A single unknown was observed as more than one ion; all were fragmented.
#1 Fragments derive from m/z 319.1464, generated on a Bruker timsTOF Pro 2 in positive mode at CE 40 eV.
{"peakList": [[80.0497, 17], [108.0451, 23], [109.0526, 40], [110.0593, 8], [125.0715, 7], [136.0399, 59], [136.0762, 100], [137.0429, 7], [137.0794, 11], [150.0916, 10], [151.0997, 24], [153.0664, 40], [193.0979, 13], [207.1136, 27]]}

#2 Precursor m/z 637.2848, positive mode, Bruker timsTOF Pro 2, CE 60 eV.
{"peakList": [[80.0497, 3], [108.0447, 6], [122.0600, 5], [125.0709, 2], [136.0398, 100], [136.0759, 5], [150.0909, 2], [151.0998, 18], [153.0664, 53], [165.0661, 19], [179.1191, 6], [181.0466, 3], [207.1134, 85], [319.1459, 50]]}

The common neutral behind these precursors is 318.1391 from 319.1464 as [M+H]+; 318.1388 from 637.2848 as [2M+H]+.
{"formula": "C17H19FN2O3", "fragments": "from the [2M+H]+ precursor, 165.0661 C8H9N2O2+, 153.0664 C7H9N2O2+, 136.0759 C8H10NO+, 136.0398 C7H6NO2+, 108.0447 C6H6NO+", "smiles": "CCC(CNC(=O)c1ccn(C)c(=O)c1)Oc1ccccc1F"}
